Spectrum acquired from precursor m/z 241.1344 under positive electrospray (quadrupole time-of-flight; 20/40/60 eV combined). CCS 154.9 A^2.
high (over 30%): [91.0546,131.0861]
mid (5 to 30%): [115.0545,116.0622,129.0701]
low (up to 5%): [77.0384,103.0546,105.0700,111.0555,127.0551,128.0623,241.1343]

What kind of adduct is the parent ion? [M+H]+. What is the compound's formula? C15H16N2O. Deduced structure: c1cc(=O)n(Cc2ccc3c(c2)CCC3)nc1C.
